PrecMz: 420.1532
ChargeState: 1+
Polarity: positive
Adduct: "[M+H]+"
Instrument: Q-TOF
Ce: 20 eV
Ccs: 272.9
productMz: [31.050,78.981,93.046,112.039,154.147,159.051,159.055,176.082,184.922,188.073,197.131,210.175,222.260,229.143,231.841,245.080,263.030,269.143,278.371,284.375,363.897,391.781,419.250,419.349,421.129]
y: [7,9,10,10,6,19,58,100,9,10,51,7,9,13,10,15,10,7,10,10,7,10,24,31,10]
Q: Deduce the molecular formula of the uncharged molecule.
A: C21H20F3N3O3
Q: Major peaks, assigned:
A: 245.080 C12H12F3O2+; 176.082 C9H10N3O+; 159.055 C9H7N2O+
Q: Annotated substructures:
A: amide, benzene ring, pyridine, imidazole, trifluoromethyl
Q: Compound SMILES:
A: Cc1nc(C(=O)NC2(c3cccc(OC(F)(F)F)c3)CCOCC2)c2ccccn12
Q: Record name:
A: 3-methyl-N-{4-[3-(trifluoromethoxy)phenyl]oxan-4-yl}imidazo[1,5-a]pyridine-1-carboxamide
